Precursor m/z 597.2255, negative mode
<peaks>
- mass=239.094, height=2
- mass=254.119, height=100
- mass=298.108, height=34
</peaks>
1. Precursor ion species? [2M-H]-
2. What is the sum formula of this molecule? C17H17NO4
3. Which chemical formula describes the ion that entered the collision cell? C34H33N2O8-
4. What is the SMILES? c1(CC(=O)O)cccc(NC(=O)C(OC)c2ccccc2)c1
5. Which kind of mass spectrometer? Bruker timsTOF Pro 2
6. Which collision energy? 20 eV
7. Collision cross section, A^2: 247.8
